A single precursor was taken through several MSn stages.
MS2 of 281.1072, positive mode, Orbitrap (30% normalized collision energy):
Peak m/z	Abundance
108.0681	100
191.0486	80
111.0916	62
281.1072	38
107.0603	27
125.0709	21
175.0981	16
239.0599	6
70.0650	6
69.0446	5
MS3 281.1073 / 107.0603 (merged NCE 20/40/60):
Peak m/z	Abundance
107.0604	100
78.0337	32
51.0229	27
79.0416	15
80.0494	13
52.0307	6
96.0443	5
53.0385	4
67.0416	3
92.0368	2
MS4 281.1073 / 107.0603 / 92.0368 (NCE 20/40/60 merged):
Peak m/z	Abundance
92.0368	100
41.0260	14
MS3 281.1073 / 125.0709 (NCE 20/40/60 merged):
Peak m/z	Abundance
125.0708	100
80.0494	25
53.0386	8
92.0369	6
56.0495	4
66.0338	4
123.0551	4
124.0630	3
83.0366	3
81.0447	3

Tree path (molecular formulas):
C12H17N4O2S+, minus C6H10N2O2S gives C6H7N2+, minus CH3 gives C5H4N2+
Name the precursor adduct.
[M+H]+
Molecular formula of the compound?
C12H16N4O2S
Structural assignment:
c1nc(S(=O)(=O)N(C)c2cccnc2)cn1C(C)C
